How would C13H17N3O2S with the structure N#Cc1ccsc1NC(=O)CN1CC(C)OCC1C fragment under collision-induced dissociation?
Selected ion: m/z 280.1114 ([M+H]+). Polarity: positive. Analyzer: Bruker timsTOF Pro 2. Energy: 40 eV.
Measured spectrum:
Abundant (over 30%): 128.1077 [C7H14NO+]. Less abundant (5 to 30%): 70.0654 [C4H8N+], 110.0971 [C7H12N+]. Low abundance (up to 5%): 86.0605 [C4H8NO+], 98.0968 [C6H12N+], 126.0915 [C7H12NO+], 138.0378, 165.0495 [C8H9N2S+].
